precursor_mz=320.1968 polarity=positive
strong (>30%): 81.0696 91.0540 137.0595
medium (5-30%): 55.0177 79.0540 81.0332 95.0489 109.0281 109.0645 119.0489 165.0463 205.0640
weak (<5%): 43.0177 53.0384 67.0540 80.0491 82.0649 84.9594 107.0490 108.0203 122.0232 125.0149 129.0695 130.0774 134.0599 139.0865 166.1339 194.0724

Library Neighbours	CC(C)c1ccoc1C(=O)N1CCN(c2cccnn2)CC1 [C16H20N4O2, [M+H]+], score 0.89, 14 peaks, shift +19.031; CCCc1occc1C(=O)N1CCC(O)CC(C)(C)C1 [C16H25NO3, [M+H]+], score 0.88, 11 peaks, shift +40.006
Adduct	[M+H]+
Formula	C17H25N3O3
Smiles	CCCc1occc1C(=O)N1CCC(N2CCCNC2=O)CC1
Instrument	Orbitrap ID-X
Collision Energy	60% (normalized)
